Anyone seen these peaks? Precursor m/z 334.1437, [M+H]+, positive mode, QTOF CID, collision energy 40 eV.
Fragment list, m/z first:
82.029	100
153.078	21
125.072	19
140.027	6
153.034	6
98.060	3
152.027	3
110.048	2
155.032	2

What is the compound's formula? C16H20ClN5O. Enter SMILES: Cn1cc(C(=O)N2CCN(c3ccc(Cl)cc3)CC2(C)C)nn1.
